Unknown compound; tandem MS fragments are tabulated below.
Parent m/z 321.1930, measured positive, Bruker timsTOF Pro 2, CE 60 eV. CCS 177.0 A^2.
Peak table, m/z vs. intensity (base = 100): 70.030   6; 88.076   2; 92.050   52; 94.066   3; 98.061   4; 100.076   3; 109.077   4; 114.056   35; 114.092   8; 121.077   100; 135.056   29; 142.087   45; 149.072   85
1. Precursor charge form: [M+H]+
2. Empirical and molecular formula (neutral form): C16H24N4O3
3. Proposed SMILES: Cc1cccc(NC(=O)CN(C)CCC(=O)N2CCOCC2)n1
4. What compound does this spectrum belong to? 2-{methyl[3-(morpholin-4-yl)-3-oxopropyl]amino}-N-(6-methylpyridin-2-yl)acetamide
